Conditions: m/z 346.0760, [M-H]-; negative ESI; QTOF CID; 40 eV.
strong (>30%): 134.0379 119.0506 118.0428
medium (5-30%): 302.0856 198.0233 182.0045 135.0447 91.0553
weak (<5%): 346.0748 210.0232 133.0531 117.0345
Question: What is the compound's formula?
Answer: C17H17NO5S
Question: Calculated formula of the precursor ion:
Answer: C17H16NO5S-
Question: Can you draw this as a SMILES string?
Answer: O=C(O)c1cccc(CCNS(=O)(=O)c2ccc3c(c2)CCO3)c1
